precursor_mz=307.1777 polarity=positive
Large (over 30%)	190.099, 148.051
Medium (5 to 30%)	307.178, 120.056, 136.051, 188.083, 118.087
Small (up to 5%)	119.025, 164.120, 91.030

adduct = [M+H]+
neutral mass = 306.1692
formula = C15H22N4O3
fragments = 190.099 C10H12N3O+; 188.083 C10H10N3O+; 148.051 C7H6N3O+; 136.051 C6H6N3O+; 120.056 C6H6N3+; 118.087 C5H12NO2+
groups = alcohol, urea, pyridine, pyrrolidine
smiles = O=C(Nc1cccnc1N1CCCC1)N1CC(O)CC1CO
instrument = Bruker timsTOF Pro 2
collision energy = 20/40/60 eV combined
